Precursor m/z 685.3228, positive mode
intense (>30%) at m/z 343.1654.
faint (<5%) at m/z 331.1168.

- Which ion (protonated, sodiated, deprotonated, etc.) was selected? [2M+H]+
- Neutral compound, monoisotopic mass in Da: 342.1580
- Write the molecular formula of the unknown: C19H22N2O4
- Rings/DBs: 10
- MS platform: Bruker timsTOF Pro 2
- Which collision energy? 20 eV
- CCS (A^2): 251.6
